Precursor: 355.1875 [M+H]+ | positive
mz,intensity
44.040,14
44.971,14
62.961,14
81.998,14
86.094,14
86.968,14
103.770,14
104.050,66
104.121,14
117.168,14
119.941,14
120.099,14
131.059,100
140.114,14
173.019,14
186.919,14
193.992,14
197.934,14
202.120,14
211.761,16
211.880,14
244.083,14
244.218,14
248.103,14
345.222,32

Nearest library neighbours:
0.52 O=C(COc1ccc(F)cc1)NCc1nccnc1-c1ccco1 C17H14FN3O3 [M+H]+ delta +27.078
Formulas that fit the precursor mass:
C10H23F5N6O2 (-0.1 ppm), C18H22N6O2 (-0.6 ppm), C17H35ClOS2 (-4.4 ppm); 47 CHNOPSFCl formulas within 10 ppm
Proposed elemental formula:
C18H22N6O2
What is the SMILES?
Cn1cnnc1CC1(O)CCCN(C(=O)Cn2ncc3ccccc32)C1
Instrument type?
Bruker timsTOF Pro 2
CE:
40 eV
Collision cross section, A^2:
250.2
